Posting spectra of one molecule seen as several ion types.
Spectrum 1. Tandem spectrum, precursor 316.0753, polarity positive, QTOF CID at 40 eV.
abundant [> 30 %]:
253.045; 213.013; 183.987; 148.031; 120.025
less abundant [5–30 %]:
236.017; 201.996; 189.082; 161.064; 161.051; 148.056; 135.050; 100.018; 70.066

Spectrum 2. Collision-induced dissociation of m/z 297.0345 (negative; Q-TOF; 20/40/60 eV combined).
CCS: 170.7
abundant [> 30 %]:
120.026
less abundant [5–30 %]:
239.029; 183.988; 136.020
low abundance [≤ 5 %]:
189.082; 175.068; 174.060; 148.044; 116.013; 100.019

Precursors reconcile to 298.0415 from 316.0753 as [M+NH4]+, 298.0418 from 297.0345 as [M-H]-.
{"formula": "C12H11FN2O4S", "fragments": "from the [M-H]- precursor, 239.029 C10H8FN2O2S-; 183.988 C7H3FNO2S-; 120.026 C7H3FN-; 100.019 C7H2N-", "smiles": "C=CCN(CC(=O)O)S(=O)(=O)c1cccc(F)c1C#N"}
